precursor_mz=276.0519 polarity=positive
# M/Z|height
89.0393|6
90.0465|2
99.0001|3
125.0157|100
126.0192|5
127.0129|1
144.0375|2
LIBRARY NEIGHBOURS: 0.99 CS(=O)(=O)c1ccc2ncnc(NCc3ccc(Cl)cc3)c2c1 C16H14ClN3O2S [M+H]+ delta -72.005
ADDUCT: [M+H]+
FORMULA: C11H9ClF3N3
PRECURSOR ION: C11H10ClF3N3+
FRAGMENTS: 125.0157 C7H6Cl+; 89.0393 C7H5+
SMILES: FC(F)(F)c1c[nH]c(NCc2ccccc2Cl)n1
INSTRUMENT: Bruker timsTOF Pro 2
COLLISION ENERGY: 40 eV
CCS: 154.4
